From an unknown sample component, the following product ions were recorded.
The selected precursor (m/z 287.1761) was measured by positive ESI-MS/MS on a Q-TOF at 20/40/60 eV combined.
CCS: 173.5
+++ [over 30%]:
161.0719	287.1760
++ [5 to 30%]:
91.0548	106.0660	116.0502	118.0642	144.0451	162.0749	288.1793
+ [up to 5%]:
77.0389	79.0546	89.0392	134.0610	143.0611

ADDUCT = [M+H]+
NEUTRAL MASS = 286.1681
FORMULA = C17H22N2O2
SMILES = Cc1ccc2ncn(CC(O)CC3CCCC3)c(=O)c2c1
